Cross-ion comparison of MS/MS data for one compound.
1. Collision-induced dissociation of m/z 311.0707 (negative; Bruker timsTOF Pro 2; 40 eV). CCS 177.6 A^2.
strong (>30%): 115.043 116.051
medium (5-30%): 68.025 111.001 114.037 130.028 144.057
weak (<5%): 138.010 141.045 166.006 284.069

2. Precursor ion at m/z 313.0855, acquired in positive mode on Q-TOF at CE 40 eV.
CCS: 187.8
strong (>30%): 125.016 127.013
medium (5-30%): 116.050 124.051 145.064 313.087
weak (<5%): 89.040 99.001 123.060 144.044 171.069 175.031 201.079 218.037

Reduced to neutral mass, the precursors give 312.0780 from 311.0707 as [M-H]-, 312.0782 from 313.0855 as [M+H]+.
{"formula": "C16H13ClN4O", "fragments": "from the [M-H]- precursor, 144.057 C8H6N3-; 116.051 C8H6N-; 115.043 C8H5N-; 111.001 C6H4Cl-; 68.025 C2H2N3-", "smiles": "O=C(NCc1ccc(Cl)cc1)c1cccc(-n2ccnn2)c1"}
